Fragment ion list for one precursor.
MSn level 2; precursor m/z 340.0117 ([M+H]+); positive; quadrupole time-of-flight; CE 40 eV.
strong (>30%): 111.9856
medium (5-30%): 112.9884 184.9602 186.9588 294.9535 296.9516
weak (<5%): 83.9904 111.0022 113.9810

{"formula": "C13H14BrN3OS", "name": "N-{3-bromo-4-[(dimethylamino)methyl]phenyl}-1,3-thiazole-4-carboxamide", "smiles": "CN(C)Cc1ccc(NC(=O)c2cscn2)cc1Br"}
